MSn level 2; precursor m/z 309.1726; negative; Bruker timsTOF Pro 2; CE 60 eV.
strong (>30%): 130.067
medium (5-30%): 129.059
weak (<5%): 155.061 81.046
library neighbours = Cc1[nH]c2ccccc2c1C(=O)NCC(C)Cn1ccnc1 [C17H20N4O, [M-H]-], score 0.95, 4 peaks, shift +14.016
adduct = [M-H]-
neutral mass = 310.1794
formula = C18H22N4O
precursor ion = C18H21N4O-
fragments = 155.061 C10H7N2-, 130.067 C9H8N-, 129.059 C9H7N-
smiles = Cc1[nH]c2ccccc2c1C(=O)NCC(C)Cn1ccnc1C
